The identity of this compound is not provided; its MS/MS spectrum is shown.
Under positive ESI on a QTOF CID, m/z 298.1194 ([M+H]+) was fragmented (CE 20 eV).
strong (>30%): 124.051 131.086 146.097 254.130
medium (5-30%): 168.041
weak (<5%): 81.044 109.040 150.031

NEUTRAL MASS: 297.1113
PRECURSOR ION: C16H16N3O3+
FRAGMENTS: 254.130 C15H16N3O+, 131.086 C10H11+, 124.051 C5H6N3O+
NEUTRAL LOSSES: CO2 (carbon dioxide) to 254.130
FORMULA: C16H15N3O3
RDBE: 11
GROUPS: carboxylic acid, amide, benzene ring
SMILES: O=C(NC1CCCc2ccccc21)c1nccnc1C(=O)O
